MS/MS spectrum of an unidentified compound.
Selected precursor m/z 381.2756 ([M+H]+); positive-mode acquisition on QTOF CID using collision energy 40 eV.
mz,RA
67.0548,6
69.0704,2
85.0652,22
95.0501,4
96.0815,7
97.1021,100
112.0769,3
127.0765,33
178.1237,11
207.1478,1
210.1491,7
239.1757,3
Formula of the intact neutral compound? C21H36N2O4. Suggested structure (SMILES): CCC1(C(=O)N2CCC(O)(CNC(=O)C3(CCOC)CC3)CC2)CCCC1.
